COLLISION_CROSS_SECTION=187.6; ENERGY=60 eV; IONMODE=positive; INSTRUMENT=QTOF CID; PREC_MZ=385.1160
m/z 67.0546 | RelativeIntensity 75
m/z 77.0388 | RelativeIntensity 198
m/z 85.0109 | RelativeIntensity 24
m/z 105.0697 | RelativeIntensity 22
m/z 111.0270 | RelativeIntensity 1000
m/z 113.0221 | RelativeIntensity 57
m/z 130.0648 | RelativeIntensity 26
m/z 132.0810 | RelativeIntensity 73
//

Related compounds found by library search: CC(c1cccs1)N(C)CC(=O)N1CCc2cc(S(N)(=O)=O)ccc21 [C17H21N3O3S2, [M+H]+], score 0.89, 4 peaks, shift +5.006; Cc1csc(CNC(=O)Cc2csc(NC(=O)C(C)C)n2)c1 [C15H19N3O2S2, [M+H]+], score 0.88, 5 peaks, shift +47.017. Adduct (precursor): [M+H]+. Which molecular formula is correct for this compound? C19H20N4OS2. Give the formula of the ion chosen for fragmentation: C19H21N4OS2+. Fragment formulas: 132.0810 C9H10N+, 111.0270 C6H7S+, 77.0388 C6H5+. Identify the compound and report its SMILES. O=C(CSc1nncn1CCc1cccs1)N1CCc2ccccc2C1.
